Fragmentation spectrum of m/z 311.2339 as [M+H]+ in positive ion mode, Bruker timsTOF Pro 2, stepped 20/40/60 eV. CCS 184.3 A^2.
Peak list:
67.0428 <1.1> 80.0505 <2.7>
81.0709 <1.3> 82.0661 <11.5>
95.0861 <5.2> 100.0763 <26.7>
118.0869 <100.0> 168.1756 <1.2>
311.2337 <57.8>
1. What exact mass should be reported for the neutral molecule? 310.2256
2. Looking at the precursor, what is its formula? C17H31N2O3+
3. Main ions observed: 118.0869 C5H12NO2+; 100.0763 C5H10NO+; 82.0661 C5H8N+
4. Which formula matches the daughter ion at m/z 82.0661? C5H8N+
5. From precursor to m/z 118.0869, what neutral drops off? C12H19NO
6. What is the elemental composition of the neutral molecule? C17H30N2O3
7. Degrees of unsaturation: 4
8. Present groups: alcohol, urea, pyrrolidine
9. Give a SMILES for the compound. O=C(NC1CCC2(CCCCC2)CC1)N1CC(O)CC1CO
10. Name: (2S,4S)-4-hydroxy-2-(hydroxymethyl)-N-{spiro[5.5]undecan-3-yl}pyrrolidine-1-carboxamide
